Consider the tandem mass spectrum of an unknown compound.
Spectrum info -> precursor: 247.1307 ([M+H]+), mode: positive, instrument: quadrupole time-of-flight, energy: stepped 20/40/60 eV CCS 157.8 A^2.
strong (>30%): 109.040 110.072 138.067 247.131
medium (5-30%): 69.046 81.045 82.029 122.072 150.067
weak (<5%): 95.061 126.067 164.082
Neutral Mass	246.1229
Precursor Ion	C11H15N6O+
Fragments	150.067 C7H8N3O+, 138.067 C6H8N3O+, 126.067 C5H8N3O+, 122.072 C6H8N3+, 110.072 C5H8N3+, 109.040 C5H5N2O+, 81.045 C4H5N2+, 69.046 C3H5N2+
Formula	C11H14N6O
Rdbe	8
Groups	methoxy; aniline nitrogen; pyrimidine
Smiles	n1[nH]c(C)nc1C1CN(c2nccc(OC)n2)C1
